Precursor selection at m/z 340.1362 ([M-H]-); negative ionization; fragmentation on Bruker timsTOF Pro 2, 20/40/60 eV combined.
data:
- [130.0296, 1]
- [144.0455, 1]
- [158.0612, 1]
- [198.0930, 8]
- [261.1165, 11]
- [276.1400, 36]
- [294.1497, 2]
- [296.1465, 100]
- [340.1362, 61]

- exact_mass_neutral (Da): 341.1427
- Assign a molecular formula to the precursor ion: C20H19FNO3-
- Product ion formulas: 296.1465 C19H19FNO-, 198.0930 C13H12NO-
- What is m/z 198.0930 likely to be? C13H12NO-
- Neutral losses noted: CO2 (carbon dioxide) to 296.1465
- Determine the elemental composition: C20H20FNO3
- Compute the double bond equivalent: 11
- Functional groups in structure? carboxylic acid; amide; benzene ring; piperidine; aryl fluoride
- Which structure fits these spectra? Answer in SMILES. CC1(c2ccccc2)CCCN(C(=O)c2ccc(C(=O)O)cc2F)C1
